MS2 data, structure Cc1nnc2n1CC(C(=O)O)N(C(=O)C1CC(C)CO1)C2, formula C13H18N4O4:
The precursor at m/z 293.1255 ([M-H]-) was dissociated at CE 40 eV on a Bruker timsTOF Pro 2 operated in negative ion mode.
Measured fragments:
81.034:0.16 124.076:0.23 128.071:0.02 154.087:1.00
